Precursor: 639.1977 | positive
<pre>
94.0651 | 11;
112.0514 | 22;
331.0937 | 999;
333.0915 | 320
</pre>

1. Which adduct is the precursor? [2M+Na]+
2. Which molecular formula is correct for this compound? C14H17ClN4O2
3. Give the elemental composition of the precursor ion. C28H34Cl2N8NaO4+
4. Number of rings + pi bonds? 8
5. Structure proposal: CCCN(C(=O)Cn1ncn(C)c1=O)c1ccc(Cl)cc1
6. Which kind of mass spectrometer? Bruker timsTOF Pro 2
7. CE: 60 eV
8. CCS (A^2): 256.2
